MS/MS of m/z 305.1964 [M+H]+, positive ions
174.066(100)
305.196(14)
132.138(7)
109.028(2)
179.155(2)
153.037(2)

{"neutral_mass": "304.1899", "candidate_formulas": "C16H32OS2 (-1.1 ppm), C11H24F4N4O (+1.6 ppm), C15H28O6 (+1.8 ppm), C16H24N4O2 (-2.6 ppm), C9H24N10S (-4.9 ppm); 7 CHNOPSFCl formulas within 5 ppm", "formula": "C16H24N4O2", "groups": "alcohol, urea, pyridine, imidazole", "smiles": "Cc1cn2ccc(NC(=O)N(CCC)CC(C)(C)O)cc2n1", "instrument": "Orbitrap ID-X", "collision_energy": "20% (normalized)"}
